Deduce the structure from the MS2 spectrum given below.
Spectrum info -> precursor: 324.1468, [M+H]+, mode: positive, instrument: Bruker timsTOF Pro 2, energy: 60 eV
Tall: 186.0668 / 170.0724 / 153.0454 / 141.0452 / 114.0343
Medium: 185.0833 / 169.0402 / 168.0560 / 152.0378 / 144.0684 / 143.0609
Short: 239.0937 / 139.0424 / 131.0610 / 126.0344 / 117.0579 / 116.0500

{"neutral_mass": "323.1382", "fragments": "185.0833 C10H9N4+, 170.0724 C10H8N3+, 141.0452 C9H5N2+", "formula": "C17H17N5O2", "smiles": "CCN1CC(c2nc(-c3cc(N)nc4ccccc34)no2)CC1=O", "name": "4-[3-(2-aminoquinolin-4-yl)-1,2,4-oxadiazol-5-yl]-1-ethylpyrrolidin-2-one"}
